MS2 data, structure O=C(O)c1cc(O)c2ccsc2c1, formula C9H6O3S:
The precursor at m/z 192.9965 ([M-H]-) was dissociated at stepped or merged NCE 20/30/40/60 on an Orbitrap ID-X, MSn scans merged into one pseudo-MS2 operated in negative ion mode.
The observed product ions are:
80.980 8
89.039 4
120.004 14 C7H4S-
121.012 13 C7H5S-
149.006 100 C8H5OS-
192.996 10 C9H5O3S-
